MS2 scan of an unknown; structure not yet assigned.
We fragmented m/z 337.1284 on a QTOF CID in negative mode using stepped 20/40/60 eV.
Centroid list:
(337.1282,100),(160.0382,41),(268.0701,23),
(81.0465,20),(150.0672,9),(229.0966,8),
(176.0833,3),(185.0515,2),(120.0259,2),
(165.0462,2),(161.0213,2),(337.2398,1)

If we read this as [M-H]-, the neutral should be 337.1284 + 1.0073 = 338.1357 Da.
Elemental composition C16H17F3N4O (+0.7 ppm, RDBE 9), picked from 60 formulas within 10 ppm.
So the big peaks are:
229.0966 C11H12F3N2-, loss of C5H4N2O
176.0833 C9H10N3O-, loss of C7H6F3N
160.0382 C7H5F3N-, loss of C9H11N3O
150.0672 C7H8N3O-, loss of C9H8F3N
Identified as Cc1ncc(C(=O)N2CCN(c3cccc(C(F)(F)F)c3)CC2)[nH]1 (molecular formula C16H17F3N4O).
